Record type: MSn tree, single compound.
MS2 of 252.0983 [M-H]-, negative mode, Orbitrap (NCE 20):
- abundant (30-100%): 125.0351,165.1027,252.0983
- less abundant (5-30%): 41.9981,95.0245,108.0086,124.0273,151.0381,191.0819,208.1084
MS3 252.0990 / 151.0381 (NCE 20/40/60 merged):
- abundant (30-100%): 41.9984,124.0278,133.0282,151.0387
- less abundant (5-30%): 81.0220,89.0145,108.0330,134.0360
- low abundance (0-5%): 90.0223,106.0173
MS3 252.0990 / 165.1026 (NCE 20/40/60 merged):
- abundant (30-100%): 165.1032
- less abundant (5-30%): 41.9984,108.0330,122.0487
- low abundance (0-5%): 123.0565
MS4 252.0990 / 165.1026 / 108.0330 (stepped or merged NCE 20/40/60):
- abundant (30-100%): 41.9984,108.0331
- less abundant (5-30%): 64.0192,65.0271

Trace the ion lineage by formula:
C11H14N3O4-, minus C5H9O2 gives C6H5N3O2-
Top-ranked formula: C11H15N3O4. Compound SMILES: CC(C)CC(NC(=O)c1ccc(=O)[nH]n1)C(=O)O.
